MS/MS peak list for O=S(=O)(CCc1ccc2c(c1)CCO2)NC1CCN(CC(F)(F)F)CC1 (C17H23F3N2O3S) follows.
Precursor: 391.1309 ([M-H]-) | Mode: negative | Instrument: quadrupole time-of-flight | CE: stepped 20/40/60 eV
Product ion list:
<peaks>
(63.9633 0.03)
(64.9712 0.08)
(227.0462 0.02)
(245.0582 1.00)
(391.1322 0.13)
</peaks>
Ion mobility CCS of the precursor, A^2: 194.8
